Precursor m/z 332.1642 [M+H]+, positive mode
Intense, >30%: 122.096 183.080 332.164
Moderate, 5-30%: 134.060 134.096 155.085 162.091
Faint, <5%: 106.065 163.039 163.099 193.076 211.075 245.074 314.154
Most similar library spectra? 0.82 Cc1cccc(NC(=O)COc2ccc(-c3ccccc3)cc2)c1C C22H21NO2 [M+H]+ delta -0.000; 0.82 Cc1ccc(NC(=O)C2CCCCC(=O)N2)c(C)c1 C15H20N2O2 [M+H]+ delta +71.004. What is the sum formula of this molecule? C22H21NO2. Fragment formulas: 183.080 C13H11O+, 134.096 C9H12N+, 122.096 C8H12N+. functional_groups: amide; benzene ring. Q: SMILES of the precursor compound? CCc1ccc(NC(=O)COc2ccccc2-c2ccccc2)cc1. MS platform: Orbitrap ID-X. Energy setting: 20% (normalized).
